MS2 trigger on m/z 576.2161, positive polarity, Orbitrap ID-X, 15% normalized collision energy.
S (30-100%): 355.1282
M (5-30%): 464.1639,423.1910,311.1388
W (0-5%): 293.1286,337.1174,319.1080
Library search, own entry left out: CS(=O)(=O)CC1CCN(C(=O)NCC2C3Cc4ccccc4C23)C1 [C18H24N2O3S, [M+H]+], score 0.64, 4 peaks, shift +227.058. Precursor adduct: [M+H]+. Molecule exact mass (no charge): 575.2090. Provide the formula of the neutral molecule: C31H33N3O6S. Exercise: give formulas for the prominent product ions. 464.1639 C25H26N3O4S+; 311.1388 C18H19N2O3+; 293.1286 C18H17N2O2+. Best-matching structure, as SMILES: c1(C)ccccc1S(=O)(=O)NC(=O)c1ccc(Cc2cn(C)c3ccc(NC(=O)OC4CCCC4)cc23)c(OC)c1. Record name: zafirlukast.
